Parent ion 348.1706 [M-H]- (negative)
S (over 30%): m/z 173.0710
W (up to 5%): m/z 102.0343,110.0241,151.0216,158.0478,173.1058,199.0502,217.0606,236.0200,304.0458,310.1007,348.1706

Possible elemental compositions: C10H25F2N5O6 (+1.7 ppm), C21H23N3O2 (-3.3 ppm), C9H20F5N9 (+4.9 ppm), C13H24FN5O5 (+5.0 ppm); 20 CHNOPSFCl formulas within 5 ppm. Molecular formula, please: C21H23N3O2. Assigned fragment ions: 199.0502 C11H7N2O2-, 173.0710 C10H9N2O-. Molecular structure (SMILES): CCCCc1ccc(NC(=O)Cc2nn(C)c(=O)c3ccccc23)cc1. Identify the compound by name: N-(4-butylphenyl)-2-(3-methyl-4-oxo-3,4-dihydrophthalazin-1-yl)acetamide. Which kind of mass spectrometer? Orbitrap ID-X. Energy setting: NCE 20.
